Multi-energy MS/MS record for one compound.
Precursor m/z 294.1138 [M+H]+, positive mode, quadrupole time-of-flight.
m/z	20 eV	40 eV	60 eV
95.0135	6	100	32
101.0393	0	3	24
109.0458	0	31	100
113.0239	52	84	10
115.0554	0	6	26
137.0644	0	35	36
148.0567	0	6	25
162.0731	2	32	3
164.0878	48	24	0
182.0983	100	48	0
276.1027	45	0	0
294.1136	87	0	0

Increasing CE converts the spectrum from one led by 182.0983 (C10H13FNO+) to one led by 109.0458 (C7H6F+).
1. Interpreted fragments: 276.1027 C15H15FNO3+, 182.0983 C10H13FNO+, 164.0878 C10H11FN+, 162.0731 C10H9FN+, 148.0567 C9H7FN+, 137.0644 C8H8FN+, 113.0239 C5H5O3+, 109.0458 C7H6F+
2. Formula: C15H16FNO4
3. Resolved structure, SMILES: c1cc(C2CN(C(=O)C3(C(=O)O)CC3)CCO2)ccc1F
